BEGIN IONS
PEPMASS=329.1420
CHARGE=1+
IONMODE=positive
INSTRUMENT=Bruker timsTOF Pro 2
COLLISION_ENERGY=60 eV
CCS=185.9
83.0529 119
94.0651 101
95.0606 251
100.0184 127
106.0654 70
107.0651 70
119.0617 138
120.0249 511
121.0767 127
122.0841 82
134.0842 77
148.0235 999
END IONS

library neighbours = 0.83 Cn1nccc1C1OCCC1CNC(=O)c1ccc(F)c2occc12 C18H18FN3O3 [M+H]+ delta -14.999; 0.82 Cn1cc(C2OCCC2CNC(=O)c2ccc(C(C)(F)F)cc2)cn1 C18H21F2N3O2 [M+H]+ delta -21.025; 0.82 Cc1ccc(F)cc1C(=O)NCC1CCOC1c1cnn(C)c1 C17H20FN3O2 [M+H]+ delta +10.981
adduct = [M+H]+
neutral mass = 328.1336
formula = C17H17FN4O2
fragments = 134.0842 C8H10N2+; 122.0841 C7H10N2+; 120.0249 C7H3FN+; 106.0654 C7H8N+; 100.0184 C7H2N+; 95.0606 C5H7N2+
smiles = Cn1cc(C2OCCC2CNC(=O)c2ccc(F)c(C#N)c2)cn1
name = rac-3-cyano-4-fluoro-N-{[(2R,3S)-2-(1-methyl-1H-pyrazol-4-yl)oxolan-3-yl]methyl}benzamide
